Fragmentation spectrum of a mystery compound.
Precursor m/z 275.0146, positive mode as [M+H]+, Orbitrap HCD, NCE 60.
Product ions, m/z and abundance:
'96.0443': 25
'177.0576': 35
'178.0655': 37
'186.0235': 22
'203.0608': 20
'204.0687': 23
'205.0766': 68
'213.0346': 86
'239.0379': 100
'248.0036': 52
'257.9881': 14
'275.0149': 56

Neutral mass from [M+H]+: 275.0146 - 1.0073 = 274.0073 Da.
Candidates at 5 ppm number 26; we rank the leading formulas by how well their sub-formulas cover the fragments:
C14H8Cl2N2 +3.2 ppm, 91%
C9H5ClF2N4O2 +1.5 ppm, 69%
C8H5F2N4O3P +2.2 ppm, 49%
m/z 205.0766 cannot arise from C9H5ClF2N4O2, but from C14H8Cl2N2 it is readily C14H9N2+.
Assigned: C14H8Cl2N2; ppm error +3.2; rings + double bonds 11.
Taking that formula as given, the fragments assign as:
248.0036 C13H8Cl2N+, loss of hydrogen cyanide (CHN)
239.0379 C14H8ClN2+, loss of hydrogen chloride (ClH)
213.0346 C13H8ClN+, loss of CHClN
205.0766 C14H9N2+, loss of Cl2
178.0655 C13H8N+, loss of CHCl2N
Substructures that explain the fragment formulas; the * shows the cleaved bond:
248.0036 *C(=Cc1cc(Cl)cc(Cl)c1)c1cccnc1
205.0766 *c1cc(*)cc(C=C(C#N)c2cccnc2)c1
This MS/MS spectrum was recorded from c1c(Cl)cc(C=C(C#N)c2cccnc2)cc1Cl, which has the formula C14H8Cl2N2.
Ontology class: Halobenzenes
